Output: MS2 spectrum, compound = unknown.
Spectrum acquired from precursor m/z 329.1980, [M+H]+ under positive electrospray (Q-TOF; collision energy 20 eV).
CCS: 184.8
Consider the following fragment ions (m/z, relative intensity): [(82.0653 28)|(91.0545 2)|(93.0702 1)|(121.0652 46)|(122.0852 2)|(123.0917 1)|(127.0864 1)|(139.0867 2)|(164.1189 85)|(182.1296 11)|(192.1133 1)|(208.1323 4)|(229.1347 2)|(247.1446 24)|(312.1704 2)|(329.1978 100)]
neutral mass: 328.1899
precursor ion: C18H25N4O2+
fragments: 247.1446 C14H19N2O2+, 164.1189 C9H14N3+, 121.0652 C8H9O+, 82.0653 C5H8N+
diagnostic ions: 91.0545 = benzyl/tropylium
formula: C18H24N4O2
rdbe: 9
groups: amide; methoxy; tertiary amine; benzene ring; pyrazole
smiles: C1C(n2cc(C)cn2)CN1C(C)C(=O)NCc1ccccc1OC
